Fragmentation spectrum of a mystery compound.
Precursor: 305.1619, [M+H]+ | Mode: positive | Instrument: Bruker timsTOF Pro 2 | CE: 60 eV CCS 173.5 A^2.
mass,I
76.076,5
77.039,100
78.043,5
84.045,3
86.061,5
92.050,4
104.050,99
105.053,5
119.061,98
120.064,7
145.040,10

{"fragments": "145.040 C8H5N2O+, 119.061 C7H7N2+, 86.061 C4H8NO+, 77.039 C6H5+, 76.076 C3H10NO+", "diagnostic_ions": "77.039 = phenyl", "formula": "C15H20N4O3", "groups": "alcohol, urea, benzene ring", "smiles": "C(C)(O)CNC(=O)NCC(C)c1nc(-c2ccccc2)no1"}
